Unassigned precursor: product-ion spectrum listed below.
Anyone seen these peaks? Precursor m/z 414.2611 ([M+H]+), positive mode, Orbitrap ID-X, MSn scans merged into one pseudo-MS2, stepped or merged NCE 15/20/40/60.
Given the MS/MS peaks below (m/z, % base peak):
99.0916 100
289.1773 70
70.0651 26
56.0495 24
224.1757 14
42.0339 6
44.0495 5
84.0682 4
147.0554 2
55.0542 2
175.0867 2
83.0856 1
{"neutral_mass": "413.2539", "precursor_ion": "C21H32N7O2+", "fragments": "289.1773 C14H21N6O+; 224.1757 C12H22N3O+; 99.0916 C5H11N2+; 84.0682 C4H8N2+; 70.0651 C4H8N+; 56.0495 C3H6N+; 44.0495 C2H6N+; 42.0339 C2H4N+", "formula": "C21H31N7O2", "rdbe": "10", "groups": "tertiary amine; urea; benzene ring; piperazine", "smiles": "CCOc1ccc(-n2nnnc2CN2CCN(C(=O)NC3CCCCC3)CC2)cc1"}
